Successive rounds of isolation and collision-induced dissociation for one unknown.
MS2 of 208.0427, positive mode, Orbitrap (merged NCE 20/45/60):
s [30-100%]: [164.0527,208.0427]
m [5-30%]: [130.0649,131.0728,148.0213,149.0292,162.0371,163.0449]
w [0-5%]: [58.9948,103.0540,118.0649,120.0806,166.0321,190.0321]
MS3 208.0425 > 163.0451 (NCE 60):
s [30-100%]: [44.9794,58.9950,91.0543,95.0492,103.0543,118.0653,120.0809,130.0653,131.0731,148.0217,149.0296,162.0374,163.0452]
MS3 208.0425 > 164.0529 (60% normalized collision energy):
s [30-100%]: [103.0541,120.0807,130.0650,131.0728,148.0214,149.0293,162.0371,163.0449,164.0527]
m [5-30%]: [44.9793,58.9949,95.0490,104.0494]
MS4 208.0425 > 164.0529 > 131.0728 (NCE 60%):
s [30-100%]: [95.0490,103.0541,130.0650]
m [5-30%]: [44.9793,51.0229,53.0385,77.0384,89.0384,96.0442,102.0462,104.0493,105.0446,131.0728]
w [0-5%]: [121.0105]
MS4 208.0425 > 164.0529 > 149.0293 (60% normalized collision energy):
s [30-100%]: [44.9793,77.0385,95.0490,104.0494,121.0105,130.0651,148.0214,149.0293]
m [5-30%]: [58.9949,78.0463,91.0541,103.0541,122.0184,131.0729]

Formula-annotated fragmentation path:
C10H10NO2S+ -(CHO2)-> C9H9NS+
C10H10NO2S+ -(CO2)-> C9H10NS+ -(HS)-> C9H9N+
C10H10NO2S+ -(CO2)-> C9H10NS+ -(CH3)-> C8H7NS+
1. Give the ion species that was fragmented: [M+H]+
2. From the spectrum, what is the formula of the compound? C10H9NO2S
3. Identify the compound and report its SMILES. Cc1ccc2c(C)c(C(=O)O)sc2n1
